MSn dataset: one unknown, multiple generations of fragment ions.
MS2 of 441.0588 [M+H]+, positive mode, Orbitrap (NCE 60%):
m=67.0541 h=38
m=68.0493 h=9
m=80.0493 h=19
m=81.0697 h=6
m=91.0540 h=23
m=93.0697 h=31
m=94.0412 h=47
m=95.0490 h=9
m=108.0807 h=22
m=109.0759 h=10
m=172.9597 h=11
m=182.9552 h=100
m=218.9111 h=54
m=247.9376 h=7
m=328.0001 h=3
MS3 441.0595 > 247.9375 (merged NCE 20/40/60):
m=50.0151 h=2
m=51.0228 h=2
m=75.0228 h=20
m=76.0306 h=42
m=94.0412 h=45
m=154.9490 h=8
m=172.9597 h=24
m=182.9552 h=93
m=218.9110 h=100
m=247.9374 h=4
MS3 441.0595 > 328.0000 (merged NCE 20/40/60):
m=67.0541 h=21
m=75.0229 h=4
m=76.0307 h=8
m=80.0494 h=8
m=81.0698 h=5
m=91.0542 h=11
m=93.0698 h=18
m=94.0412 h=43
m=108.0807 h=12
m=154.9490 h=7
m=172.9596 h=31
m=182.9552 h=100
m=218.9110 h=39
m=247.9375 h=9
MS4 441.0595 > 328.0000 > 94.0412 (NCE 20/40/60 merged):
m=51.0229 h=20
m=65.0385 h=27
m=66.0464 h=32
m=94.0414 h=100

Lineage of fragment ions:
C17H22BrN4O3S+ -(C10H15N3O)-> C7H7BrNO2S+
C17H22BrN4O3S+ -(C4H7N3O)-> C13H15BrNO2S+
Formula: C17H21BrN4O3S
Smiles: COCc1cn(C2CC3CCC(C2)N3S(=O)(=O)c2ccccc2Br)nn1
